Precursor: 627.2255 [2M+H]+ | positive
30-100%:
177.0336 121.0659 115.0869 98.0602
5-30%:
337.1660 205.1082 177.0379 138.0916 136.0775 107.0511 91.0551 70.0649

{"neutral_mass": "313.1096", "formula": "C13H19N3O4S", "precursor_ion": "C26H39N6O8S2+", "fragments": "138.0916 C8H12NO+; 121.0659 C8H9O+; 115.0869 C5H11N2O+; 98.0602 C5H8NO+; 91.0551 C7H7+; 70.0649 C4H8N+", "smiles": "O=C1CCC(CNS(=O)(=O)N2CCCC2c2ccco2)N1", "name": "2-(furan-2-yl)-N-[(5-oxopyrrolidin-2-yl)methyl]pyrrolidine-1-sulfonamide", "instrument": "Bruker timsTOF Pro 2", "collision_energy": "60 eV", "ccs": "229.8"}
